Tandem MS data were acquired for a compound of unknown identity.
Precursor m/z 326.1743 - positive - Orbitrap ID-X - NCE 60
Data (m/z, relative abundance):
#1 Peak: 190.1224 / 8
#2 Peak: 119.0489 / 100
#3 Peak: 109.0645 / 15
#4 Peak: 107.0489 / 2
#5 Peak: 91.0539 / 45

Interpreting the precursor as [M+H]+ gives M = 326.1743 - 1.0073, i.e. 325.1670 Da.
Filtering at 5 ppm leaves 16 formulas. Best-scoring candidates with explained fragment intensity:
C15H24ClN5O +0.3 ppm, 100%
C14H24N5O2P +0.8 ppm, 100%
C20H23NO3 -2.4 ppm, 100%
C13H20FN7O2 +2.4 ppm, 100%
C13H23N7OS -4.5 ppm, 100%
Coverage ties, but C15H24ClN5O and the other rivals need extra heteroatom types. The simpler C20H23NO3 is right (-2.4 ppm; RDBE 10).
Assign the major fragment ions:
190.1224 C12H16NO+, loss of C8H8O2
119.0489 C8H7O+, loss of C12H17NO2
109.0645 C7H9O+, loss of C13H15NO2
91.0539 C7H7+, loss of C13H17NO3
Fragment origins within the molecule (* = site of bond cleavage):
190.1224 *CC(CC)NC(=O)c1ccccc1C
So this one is 2-[(2-methylbenzoyl)amino]butyl 2-methylbenzoate, C20H23NO3, with SMILES CCC(COC(=O)c1ccccc1C)NC(=O)c1ccccc1C.
